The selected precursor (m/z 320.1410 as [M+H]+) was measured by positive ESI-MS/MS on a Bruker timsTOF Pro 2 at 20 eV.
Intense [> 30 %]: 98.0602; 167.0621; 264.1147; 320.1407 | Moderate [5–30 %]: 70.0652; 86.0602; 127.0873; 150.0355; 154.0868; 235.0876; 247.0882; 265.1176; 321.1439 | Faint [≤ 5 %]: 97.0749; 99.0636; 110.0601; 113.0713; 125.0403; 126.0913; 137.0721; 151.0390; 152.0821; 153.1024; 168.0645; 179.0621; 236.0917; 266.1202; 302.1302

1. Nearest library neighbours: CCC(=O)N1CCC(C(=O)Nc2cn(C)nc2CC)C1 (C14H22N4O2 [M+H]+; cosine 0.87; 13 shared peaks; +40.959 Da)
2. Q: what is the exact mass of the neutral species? 319.1332
3. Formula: C16H18FN3O3
4. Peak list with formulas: 264.1147 C13H15FN3O2+; 235.0876 C12H12FN2O2+; 167.0621 C8H8FN2O+; 127.0873 C6H11N2O+; 98.0602 C5H8NO+
5. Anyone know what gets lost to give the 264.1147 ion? C3H4O
6. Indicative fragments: 70.0652 = pyrrolinium (proline/pyrrolidine immonium)
7. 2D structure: C1CC(c2nc(COc3cccc(F)c3)no2)CN1C(=O)CC
